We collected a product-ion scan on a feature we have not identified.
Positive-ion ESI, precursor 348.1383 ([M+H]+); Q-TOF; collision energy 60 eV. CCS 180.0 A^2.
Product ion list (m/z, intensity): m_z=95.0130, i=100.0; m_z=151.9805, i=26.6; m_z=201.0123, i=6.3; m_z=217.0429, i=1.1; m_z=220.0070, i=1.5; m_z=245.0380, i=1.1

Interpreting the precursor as [M+H]+ gives M = 348.1383 - 1.0073, i.e. 347.1310 Da.
Formula: C17H21N3O3S, +1.9 ppm, RDBE 9 (one of 71 candidates at 10 ppm).
Can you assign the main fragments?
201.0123 C10H5N2OS+, loss of C7H17NO2
151.9805 C6H2NO2S+, loss of C11H20N2O
95.0130 C5H3O2+, loss of C12H19N3OS
So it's C(C)N(CCNC(=O)c1sccc1NC(=O)c1ccoc1)C1CC1, which fits C17H21N3O3S.
